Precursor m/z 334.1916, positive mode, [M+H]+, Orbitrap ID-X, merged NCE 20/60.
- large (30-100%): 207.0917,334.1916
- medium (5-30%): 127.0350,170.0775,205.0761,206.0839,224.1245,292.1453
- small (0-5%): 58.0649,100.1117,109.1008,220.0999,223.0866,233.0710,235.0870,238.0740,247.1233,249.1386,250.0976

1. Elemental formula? C21H23N3O
2. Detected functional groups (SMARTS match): amide; benzene ring; pyridine
3. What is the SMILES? CCCN(CCC)C(=O)c1cc(-c2ccccn2)nc2ccccc12
